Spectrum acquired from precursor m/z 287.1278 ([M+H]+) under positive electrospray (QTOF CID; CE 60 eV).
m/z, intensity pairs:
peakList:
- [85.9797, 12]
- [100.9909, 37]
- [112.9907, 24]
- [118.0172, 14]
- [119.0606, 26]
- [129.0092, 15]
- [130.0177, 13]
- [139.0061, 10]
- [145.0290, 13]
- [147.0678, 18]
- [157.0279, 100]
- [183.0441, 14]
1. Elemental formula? C12H19ClN4O2
2. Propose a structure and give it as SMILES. COCC1CN(c2ncnc(N)c2Cl)CC(C)(C)O1
